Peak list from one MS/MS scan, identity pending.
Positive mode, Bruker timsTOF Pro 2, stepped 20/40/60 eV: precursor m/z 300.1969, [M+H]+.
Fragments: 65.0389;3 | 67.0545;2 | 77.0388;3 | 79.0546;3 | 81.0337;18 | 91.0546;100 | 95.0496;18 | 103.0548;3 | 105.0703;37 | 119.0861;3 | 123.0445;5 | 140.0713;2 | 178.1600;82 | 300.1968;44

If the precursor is [M+H]+, then M = 300.1969 - 1.0073 = 299.1896 Da.
Of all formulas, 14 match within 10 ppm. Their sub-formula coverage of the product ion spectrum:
C16H26FNO3 -0.2 ppm, 99%
C19H25NO2 +3.7 ppm, 100%
C16H29NO2S -7.6 ppm, 99%
Fragment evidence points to C19H25NO2; deviation +3.7 ppm, 8 rings plus double bonds.
Main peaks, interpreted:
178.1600 C12H20N+, loss of C7H6O2
123.0445 C7H7O2+, loss of C12H19N
105.0703 C8H9+, loss of C11H17NO2
95.0496 C6H7O+, loss of C13H19NO
91.0546 C7H7+, loss of C12H19NO2; benzyl/tropylium
81.0337 C5H5O+, loss of C14H21NO
79.0546 C6H7+, loss of C13H19NO2
77.0388 C6H5+, loss of C13H21NO2; phenyl
65.0389 C5H5+, loss of C14H21NO2
Fragment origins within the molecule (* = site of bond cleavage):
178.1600 *NCC(Cc1ccccc1)C(C)C
123.0445 *C(=O)CCc1ccoc1
105.0703 *C(*)Cc1ccccc1
95.0496 *CCc1ccoc1
Spectrum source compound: C(C)(C)C(CNC(=O)CCc1ccoc1)Cc1ccccc1, C19H25NO2.
